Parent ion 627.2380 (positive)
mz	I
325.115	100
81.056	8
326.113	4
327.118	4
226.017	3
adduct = [2M+Na]+
neutral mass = 302.1242
formula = C14H17F3N2O2
instrument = Bruker timsTOF Pro 2
collision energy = 60 eV
ccs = 231.2
